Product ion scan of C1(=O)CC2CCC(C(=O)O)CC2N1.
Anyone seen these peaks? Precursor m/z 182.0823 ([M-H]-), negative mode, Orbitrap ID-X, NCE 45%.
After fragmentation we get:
138.0918=1.000
136.0761=0.707
58.0293=0.604
41.9981=0.393
182.0814=0.201
108.0449=0.087
52.0188=0.042
41.0028=0.028
